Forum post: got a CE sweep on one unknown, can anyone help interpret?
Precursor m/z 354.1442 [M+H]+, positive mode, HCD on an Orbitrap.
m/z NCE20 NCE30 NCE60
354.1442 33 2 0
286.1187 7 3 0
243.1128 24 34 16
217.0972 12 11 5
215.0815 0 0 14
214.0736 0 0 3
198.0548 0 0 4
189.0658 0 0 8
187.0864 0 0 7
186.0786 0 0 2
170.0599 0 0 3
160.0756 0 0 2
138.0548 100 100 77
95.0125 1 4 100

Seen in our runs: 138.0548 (C7H8NO2+) tops the low-energy scan, 95.0125 (C5H3O2+) tops the high-energy scan.
FRAGMENTS: 243.1128 C14H15N2O2+, 217.0972 C12H13N2O2+, 215.0815 C12H11N2O2+, 138.0548 C7H8NO2+, 95.0125 C5H3O2+
FORMULA: C19H19N3O4
SMILES: CCOc1ccc(-c2ccc(=O)n(CCNC(=O)c3ccco3)n2)cc1
